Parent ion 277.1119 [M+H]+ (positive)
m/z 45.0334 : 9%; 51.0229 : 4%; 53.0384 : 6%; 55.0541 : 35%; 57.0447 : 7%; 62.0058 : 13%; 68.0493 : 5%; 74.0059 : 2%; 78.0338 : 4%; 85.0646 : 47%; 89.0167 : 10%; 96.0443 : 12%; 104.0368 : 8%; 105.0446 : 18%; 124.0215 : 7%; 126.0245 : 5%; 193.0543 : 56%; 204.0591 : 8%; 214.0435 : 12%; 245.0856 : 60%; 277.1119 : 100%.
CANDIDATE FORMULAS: C13H16N4OS (+0.5 ppm), C12H18ClFN2O2 (+2.0 ppm), C11H18FN2O3P (+2.6 ppm), C8H11F3N8 (-4.5 ppm); 11 CHNOPSFCl formulas within 5 ppm
FORMULA: C13H16N4OS
FRAGMENTS: 245.0856 C12H13N4S+; 193.0543 C8H9N4S+; 85.0646 C5H9O+
GROUPS: methoxy; pyridine
SMILES: COC1CC(N(C)c2nnc(-c3ccccn3)s2)C1
INSTRUMENT: Orbitrap ID-X, MSn scans merged into one pseudo-MS2
COLLISION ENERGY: NCE 20/30/40/60 merged
